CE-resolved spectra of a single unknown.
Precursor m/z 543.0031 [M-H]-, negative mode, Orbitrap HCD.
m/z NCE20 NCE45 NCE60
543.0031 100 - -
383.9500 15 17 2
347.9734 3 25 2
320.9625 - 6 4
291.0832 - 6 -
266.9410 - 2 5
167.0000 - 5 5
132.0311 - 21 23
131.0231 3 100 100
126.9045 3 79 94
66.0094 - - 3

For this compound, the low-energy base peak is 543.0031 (C18H17ClIN6O4-) and the high-energy base peak is 131.0231 (C4H5NO4-).
Q: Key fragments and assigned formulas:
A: 132.0311 C5H2N5-; 131.0231 C4H5NO4-; 126.9045 I-
Q: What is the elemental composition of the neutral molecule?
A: C18H18ClIN6O4
Q: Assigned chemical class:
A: Nucleosides, nucleotides, and analogues > Purine nucleosides
Q: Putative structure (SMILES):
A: CNC(=O)C1OC(n2cnc3c(NCc4cccc(I)c4)nc(Cl)nc32)C(O)C1O
Q: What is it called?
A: 2-Cl-IB-Meca
